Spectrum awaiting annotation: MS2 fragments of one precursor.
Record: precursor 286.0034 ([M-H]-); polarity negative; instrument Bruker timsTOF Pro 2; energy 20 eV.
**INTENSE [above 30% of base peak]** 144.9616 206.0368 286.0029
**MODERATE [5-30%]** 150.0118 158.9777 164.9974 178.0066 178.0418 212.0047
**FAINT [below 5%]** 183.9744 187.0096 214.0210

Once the [M-H]- adduct is accounted for, M = 286.0034 + 1.0073 = 287.0107 Da.
Q: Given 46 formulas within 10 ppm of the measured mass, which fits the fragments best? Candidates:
C11H11ClNO4P -2.6 ppm, 100%
C12H11Cl2NO3 -3.2 ppm, 100%
C7H8ClF2N3O5 -4.8 ppm, 100%
Tied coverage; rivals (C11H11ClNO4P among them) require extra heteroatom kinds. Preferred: C12H11Cl2NO3, -3.2 ppm, RDBE 7.
Interpretation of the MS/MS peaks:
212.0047 C10H8Cl2N-, loss of C2H2O3
206.0368 C11H9ClNO-, loss of CHClO2
178.0418 C10H9ClN-, loss of C2HClO3
178.0066 C9H5ClNO-, loss of C3H5ClO2
164.9974 C8H4ClNO-, loss of C4H6ClO2
144.9616 C6H3Cl2-, loss of C6H7NO3
Proposed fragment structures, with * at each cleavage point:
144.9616 *c1cc(Cl)ccc1Cl
This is 2-[N-cyclopropyl-1-(2,5-dichlorophenyl)formamido]acetic acid (C12H11Cl2NO3): O=C(O)CN(C(=O)c1cc(Cl)ccc1Cl)C1CC1
